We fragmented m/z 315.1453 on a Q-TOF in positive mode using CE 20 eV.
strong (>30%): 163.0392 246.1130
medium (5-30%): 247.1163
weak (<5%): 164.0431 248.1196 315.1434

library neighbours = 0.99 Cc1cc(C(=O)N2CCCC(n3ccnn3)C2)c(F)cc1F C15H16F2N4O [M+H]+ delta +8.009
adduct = [M+H]+
formula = C16H18N4O3
precursor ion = C16H19N4O3+
smiles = O=C(c1cccc2c1OCCO2)N1CCCC1Cn1ccnn1
